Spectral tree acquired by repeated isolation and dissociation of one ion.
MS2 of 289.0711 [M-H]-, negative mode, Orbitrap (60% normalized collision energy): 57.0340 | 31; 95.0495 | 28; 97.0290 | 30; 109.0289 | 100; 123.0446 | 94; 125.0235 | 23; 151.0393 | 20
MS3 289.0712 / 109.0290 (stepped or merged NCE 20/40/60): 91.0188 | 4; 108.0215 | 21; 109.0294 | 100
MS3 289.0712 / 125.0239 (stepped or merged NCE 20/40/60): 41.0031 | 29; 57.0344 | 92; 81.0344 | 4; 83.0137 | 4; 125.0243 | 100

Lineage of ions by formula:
C15H13O6-, minus C9H8O4 gives C6H5O2-
C15H13O6-, minus C9H8O3 gives C6H5O3-
Question: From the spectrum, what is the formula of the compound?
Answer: C15H14O6
Question: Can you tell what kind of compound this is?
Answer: Flavonoids / Flavans
Question: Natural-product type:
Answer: Shikimates and Phenylpropanoids > Flavonoids
Question: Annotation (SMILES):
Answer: O1c2cc(O)cc(O)c2CC(O)C1c1ccc(O)c(O)c1
